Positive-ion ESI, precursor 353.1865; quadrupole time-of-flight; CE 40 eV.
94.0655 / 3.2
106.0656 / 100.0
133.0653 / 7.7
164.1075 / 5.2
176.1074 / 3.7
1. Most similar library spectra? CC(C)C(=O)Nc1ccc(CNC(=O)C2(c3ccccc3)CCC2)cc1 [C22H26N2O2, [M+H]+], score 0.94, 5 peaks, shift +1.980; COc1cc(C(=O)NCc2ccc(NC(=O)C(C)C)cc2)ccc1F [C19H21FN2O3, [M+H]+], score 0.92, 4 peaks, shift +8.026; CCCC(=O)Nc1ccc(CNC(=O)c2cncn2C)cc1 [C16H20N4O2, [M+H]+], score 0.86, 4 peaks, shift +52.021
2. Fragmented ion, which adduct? [M+H]+
3. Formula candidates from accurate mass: C21H24N2O3 (+1.5 ppm), C16H24F4N2O2 (+5.2 ppm), C14H29N2O6P (+8.2 ppm); 49 CHNOPSFCl formulas within 10 ppm
4. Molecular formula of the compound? C21H24N2O3
5. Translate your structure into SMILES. CC(C)C(=O)Nc1ccc(CNC(=O)C2OCCc3ccccc32)cc1
6. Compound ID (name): N-{[4-(2-methylpropanamido)phenyl]methyl}-3,4-dihydro-1H-2-benzopyran-1-carboxamide
